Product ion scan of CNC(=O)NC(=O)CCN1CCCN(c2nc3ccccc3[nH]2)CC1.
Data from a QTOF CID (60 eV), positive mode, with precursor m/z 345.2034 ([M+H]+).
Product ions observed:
strong (>30%): 146.0719 [C8H8N3+] 160.0875 [C9H10N3+] 174.1033 [C10H12N3+]
medium (5-30%): 70.0655 [C4H8N+] 96.0813 [C6H10N+] 113.0716 [C5H9N2O+] 118.0537 [C7H6N2+] 119.0609 [C7H7N2+] 132.0687 133.0640 134.0717 [C7H8N3+] 144.0569 [C8H6N3+] 172.0872 [C10H10N3+] 184.0873 [C11H10N3+] 186.1036 [C11H12N3+] 200.1192 [C12H14N3+]
